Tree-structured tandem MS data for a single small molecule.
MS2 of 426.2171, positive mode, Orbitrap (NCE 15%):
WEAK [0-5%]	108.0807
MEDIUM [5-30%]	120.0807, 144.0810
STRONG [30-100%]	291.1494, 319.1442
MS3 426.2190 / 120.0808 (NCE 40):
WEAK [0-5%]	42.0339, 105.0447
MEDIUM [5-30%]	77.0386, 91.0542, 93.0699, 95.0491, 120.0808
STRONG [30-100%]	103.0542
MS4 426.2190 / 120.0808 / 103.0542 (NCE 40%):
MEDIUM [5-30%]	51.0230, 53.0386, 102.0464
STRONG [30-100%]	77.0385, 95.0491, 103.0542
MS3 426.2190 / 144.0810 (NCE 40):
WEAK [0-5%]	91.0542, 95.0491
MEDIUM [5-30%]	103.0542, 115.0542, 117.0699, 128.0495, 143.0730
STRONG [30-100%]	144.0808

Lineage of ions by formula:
C27H28N3O2+, minus C19H18N2O2 gives C8H10N+, minus H3N gives C8H7+
C27H28N3O2+, minus C17H18N2O2 gives C10H10N+
Q: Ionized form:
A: [M+H]+
Q: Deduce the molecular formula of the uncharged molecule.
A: C27H27N3O2
Q: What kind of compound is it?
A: Carboxylic acids and derivatives / Amino acids, peptides, and analogues
Q: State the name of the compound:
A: pf74
Q: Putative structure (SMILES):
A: Cc1[nH]c2ccccc2c1CC(=O)NC(Cc1ccccc1)C(=O)N(C)c1ccccc1
